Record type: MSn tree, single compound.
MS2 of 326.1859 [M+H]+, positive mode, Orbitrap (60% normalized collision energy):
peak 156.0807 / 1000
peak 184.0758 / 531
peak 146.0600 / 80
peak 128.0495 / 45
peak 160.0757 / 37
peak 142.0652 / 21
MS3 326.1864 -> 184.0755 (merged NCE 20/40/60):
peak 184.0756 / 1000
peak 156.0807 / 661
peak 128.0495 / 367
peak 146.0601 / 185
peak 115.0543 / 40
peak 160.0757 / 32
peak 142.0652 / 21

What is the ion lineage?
C19H24N3O2+ -(C7H14N2O)-> C12H10NO+
FORMULA: C19H23N3O2
SMILES: CNC(=O)C1CCN(C(=O)CCc2ccc3ccccc3n2)CC1
